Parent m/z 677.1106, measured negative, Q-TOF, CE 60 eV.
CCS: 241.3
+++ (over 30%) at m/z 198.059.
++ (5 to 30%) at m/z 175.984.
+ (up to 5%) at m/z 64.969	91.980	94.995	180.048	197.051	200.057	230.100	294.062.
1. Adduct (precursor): [2M-H]-
2. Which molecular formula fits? C15H17NO4S2
3. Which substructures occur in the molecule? carboxylic acid, sulfonamide, benzene ring, thiophene
4. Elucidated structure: O=S(=O)(NCCc1ccc(CC(=O)O)cc1)c1ccc(C)s1
5. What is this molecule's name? 2-{4-[2-(5-methylthiophene-2-sulfonamido)ethyl]phenyl}acetic acid
